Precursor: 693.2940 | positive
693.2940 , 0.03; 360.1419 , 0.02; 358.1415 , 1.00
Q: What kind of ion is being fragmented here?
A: [2M+Na]+
Q: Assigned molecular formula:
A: C21H21NO3
Q: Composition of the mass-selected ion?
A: C42H42N2NaO6+
Q: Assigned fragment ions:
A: 358.1415 C21H21NNaO3+
Q: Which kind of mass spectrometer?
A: Bruker timsTOF Pro 2
Q: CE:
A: 20 eV
Q: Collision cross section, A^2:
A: 259.9
